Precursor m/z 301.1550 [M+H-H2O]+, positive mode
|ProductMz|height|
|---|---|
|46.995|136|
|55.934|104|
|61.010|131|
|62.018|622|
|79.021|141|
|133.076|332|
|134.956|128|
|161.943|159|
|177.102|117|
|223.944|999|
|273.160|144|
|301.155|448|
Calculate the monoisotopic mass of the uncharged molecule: 318.1580. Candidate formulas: C17H22N2O4 (+1.0 ppm), C18H18N6 (-3.2 ppm), C20H21F3 (-3.9 ppm); 17 CHNOPSFCl formulas within 5 ppm. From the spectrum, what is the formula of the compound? C17H22N2O4. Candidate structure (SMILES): CC(=O)N1CCc2cc(NC(=O)CC(C)(C)CC(=O)O)ccc21. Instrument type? Orbitrap ID-X. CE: merged NCE 20/30/60.
